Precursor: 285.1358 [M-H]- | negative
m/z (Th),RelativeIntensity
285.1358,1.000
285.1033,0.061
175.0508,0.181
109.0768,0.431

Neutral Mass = 286.1430
Formula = C15H18N4O2
Smiles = Cc1ccc(C(N)=O)cc1NC(=O)c1cnn(C(C)C)c1
Instrument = Orbitrap ID-X
Collision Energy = NCE 20%
